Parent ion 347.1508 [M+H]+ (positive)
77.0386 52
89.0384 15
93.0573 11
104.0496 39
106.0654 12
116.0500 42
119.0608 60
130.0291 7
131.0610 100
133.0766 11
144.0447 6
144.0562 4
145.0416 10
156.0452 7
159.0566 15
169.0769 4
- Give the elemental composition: C20H18N4O2
- Precursor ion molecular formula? C20H19N4O2+
- Fragmentation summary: 131.0610 C8H7N2+, 119.0608 C7H7N2+, 116.0500 C8H6N+, 104.0496 C7H6N+, 77.0386 C6H5+
- Compute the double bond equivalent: 14
- Which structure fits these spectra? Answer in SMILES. N#CCc1ccc(NC(=O)CCCc2nc(-c3ccccc3)no2)cc1
- Instrument: Bruker timsTOF Pro 2
- CE: 60 eV
- Collision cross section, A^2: 187.4
